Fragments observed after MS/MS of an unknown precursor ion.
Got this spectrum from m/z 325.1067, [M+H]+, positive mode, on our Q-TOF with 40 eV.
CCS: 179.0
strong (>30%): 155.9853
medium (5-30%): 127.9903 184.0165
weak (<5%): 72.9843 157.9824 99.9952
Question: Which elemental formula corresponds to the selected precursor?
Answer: C14H18ClN4O3+
Question: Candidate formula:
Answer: C14H17ClN4O3
Question: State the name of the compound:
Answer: 5-chloro-6-ethoxy-N-[(3-ethyl-1,2,4-oxadiazol-5-yl)methyl]-N-methylpyridine-3-carboxamide
Question: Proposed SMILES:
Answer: CCOc1ncc(C(=O)N(C)Cc2nc(CC)no2)cc1Cl
